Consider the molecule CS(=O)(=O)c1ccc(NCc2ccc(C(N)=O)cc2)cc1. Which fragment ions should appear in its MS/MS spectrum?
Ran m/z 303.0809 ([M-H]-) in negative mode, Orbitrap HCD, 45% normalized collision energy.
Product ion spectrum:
m/z | интенсивность | отнесение
--- | --- | ---
41.9985 | 65 | CNO-
63.9625 | 16 | O2S-
78.9861 | 12 | CH3O2S-
118.0302 | 3 | C7H4NO-
118.0666 | 13 | C8H8N-
119.0380 | 12 | C7H5NO-
120.0458 | 100 | C7H6NO-
139.9941 | 5 | C6H4O2S-
147.0565 | 5 | C8H7N2O-
155.0175 | 39 | C7H7O2S-
169.0208 | 9 | C7H7NO2S-
181.0898 | 3 | C13H11N-
223.0879 | 58 | C14H11N2O-
224.0963 | 4 | C14H12N2O-
239.0829 | 51 | 
240.0907 | 76 | 
287.0493 | 3 | C14H11N2O3S-
288.0570 | 4 | C14H12N2O3S-
303.0806 | 4 | C15H15N2O3S-
